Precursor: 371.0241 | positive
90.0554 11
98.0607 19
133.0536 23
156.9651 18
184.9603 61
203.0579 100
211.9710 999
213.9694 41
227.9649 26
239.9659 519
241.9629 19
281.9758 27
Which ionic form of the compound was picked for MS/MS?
[M+H]+
Neutral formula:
C14H15BrN2O5
Loss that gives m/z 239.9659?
C5H9NO3
SMILES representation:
CN(CC(=O)O)C(=O)CCN1C(=O)COc2cc(Br)ccc21
Which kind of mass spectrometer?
Bruker timsTOF Pro 2
Which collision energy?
40 eV
Collision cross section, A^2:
175.8
